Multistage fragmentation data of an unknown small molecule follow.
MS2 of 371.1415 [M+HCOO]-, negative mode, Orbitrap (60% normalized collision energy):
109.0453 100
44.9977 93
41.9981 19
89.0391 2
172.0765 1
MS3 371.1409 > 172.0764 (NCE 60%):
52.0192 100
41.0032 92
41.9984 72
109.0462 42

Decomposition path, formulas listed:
C20H20FN2O4- -(C9H10FNO3)-> C11H10NO-
Formula	C19H19FN2O2
Smiles	O=C(Cc1cccc(F)c1)NC1CCC(=O)NC1c1ccccc1
Name	rac-2-(3-fluorophenyl)-N-[(2R,3S)-6-oxo-2-phenylpiperidin-3-yl]acetamide
